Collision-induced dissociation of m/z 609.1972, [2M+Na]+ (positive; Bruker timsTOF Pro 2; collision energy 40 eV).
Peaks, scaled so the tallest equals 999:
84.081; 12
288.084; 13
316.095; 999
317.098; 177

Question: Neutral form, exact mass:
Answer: 293.1043
Question: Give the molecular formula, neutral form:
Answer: C13H16ClN5O
Question: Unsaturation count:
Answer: 8
Question: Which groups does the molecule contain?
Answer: benzene ring, aryl chloride
Question: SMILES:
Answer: Clc1cccc(Cn2nnnc2N2CCCOCC2)c1
